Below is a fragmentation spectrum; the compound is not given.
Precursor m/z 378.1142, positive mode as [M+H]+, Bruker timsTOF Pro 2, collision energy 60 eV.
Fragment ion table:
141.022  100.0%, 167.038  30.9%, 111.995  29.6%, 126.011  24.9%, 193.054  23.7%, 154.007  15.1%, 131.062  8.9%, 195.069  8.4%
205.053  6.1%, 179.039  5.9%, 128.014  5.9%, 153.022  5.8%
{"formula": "C19H21Cl2N3O", "smiles": "CCN(C(=O)C1CCN(c2ccc(Cl)cn2)CC1)c1ccccc1Cl", "name": "N-(2-chlorophenyl)-1-(5-chloropyridin-2-yl)-N-ethylpiperidine-4-carboxamide"}
